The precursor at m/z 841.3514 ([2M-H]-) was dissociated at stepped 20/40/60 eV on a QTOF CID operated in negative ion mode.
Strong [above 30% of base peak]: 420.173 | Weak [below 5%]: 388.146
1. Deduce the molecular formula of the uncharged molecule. C19H27N5O4S
